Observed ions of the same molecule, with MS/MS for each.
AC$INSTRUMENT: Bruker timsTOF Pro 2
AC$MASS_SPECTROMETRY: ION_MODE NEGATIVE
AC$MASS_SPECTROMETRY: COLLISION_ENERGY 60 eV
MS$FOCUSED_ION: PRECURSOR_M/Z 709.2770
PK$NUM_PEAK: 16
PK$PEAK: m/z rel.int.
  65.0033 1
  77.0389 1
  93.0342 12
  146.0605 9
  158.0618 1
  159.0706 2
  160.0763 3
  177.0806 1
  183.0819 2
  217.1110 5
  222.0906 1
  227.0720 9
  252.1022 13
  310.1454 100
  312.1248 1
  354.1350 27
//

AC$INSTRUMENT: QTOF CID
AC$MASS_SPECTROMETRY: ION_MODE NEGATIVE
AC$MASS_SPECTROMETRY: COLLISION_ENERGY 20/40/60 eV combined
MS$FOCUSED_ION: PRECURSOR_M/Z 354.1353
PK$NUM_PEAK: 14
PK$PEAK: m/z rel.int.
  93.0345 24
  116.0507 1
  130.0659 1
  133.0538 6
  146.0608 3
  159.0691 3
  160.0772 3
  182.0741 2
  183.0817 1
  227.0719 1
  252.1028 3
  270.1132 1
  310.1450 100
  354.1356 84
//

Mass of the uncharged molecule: 355.1421 from 709.2770 as [2M-H]-, 355.1426 from 354.1353 as [M-H]-.
formula: C20H21NO5
fragments: from the [2M-H]- precursor, 354.1350 C20H20NO5-; 310.1454 C19H20NO3-; 252.1022 C16H14NO2-; 146.0605 C9H8NO-; 93.0342 C6H5O-
smiles: O=C(O)CC1COCCN1C(=O)c1ccc(COc2ccccc2)cc1
